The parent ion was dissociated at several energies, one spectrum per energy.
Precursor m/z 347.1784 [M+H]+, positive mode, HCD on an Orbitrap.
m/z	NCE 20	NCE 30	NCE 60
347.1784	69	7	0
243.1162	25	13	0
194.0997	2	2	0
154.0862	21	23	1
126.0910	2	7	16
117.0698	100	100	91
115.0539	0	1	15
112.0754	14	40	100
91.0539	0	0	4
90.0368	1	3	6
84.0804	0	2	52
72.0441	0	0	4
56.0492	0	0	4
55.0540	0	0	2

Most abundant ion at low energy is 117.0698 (C9H9+); at high energy it is 112.0754 (C6H10NO+).
{"fragments": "243.1162 C11H19N2O2S+; 154.0862 C8H12NO2+; 126.0910 C7H12NO+; 117.0698 C9H9+; 115.0539 C9H7+; 112.0754 C6H10NO+; 84.0804 C5H10N+", "formula": "C19H26N2O2S", "smiles": "CC(=O)N1CCC(C(=O)N2CCSC(c3ccccc3)CC2)CC1"}
